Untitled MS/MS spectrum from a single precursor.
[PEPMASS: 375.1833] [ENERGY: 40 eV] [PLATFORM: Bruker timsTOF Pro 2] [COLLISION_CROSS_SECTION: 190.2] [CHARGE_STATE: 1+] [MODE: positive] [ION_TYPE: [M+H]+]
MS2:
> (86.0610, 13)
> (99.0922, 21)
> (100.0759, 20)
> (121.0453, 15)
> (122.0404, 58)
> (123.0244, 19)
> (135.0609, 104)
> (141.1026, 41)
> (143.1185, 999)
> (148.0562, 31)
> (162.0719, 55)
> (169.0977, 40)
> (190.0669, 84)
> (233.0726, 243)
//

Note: [M+H]+ assumed; M = 375.1833 - 1.0073 = 374.1760 Da.
Within 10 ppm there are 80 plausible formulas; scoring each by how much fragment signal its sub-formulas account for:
C12H23FN10OS -0.2 ppm, 100%
C19H23FN4O3 +1.6 ppm, 100%
C11H30N6O4S2 -2.6 ppm, 89%
C11H22N10O5 -3.8 ppm, 96%
C13H24FN8O2P +4.4 ppm, 100%
Coverage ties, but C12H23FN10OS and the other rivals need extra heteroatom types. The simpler C19H23FN4O3 is right (+1.6 ppm; RDBE 10).
Explaining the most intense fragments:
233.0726 C12H10FN2O2+, loss of C7H14N2O
190.0669 C11H9FNO+, loss of C8H15N3O2
169.0977 C8H13N2O2+, loss of C11H11FN2O
162.0719 C10H9FN+, loss of C9H15N3O3
148.0562 C9H7FN+, loss of C10H17N3O3
143.1185 C7H15N2O+, loss of C12H9FN2O2
141.1026 C7H13N2O+, loss of C12H11FN2O2
Fragmentation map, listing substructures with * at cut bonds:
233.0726 *C(=O)NCCc1coc(-c2ccc(F)cc2)n1
190.0669 *CCc1coc(-c2ccc(F)cc2)n1
169.0977 *C(=O)N1CCN2CCOCC2C1
143.1185 *N1CCN2CCOCC2C1
The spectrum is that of N-{2-[2-(4-fluorophenyl)-1,3-oxazol-4-yl]ethyl}-octahydropyrazino[2,1-c][1,4]oxazine-8-carboxamide, C19H23FN4O3, SMILES O=C(NCCc1coc(-c2ccc(F)cc2)n1)N1CCN2CCOCC2C1.
